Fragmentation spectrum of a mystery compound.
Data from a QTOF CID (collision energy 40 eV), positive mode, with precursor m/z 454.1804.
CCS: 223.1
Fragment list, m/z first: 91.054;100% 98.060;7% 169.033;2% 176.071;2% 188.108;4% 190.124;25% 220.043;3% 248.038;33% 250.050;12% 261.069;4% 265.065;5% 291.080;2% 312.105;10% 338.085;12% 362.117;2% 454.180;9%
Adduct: [M+H]+
Formula: C24H27N3O4S
Smiles: COc1ccc(-c2nc(C(=O)NCC3CN(Cc4ccccc4)CCO3)cs2)cc1OC
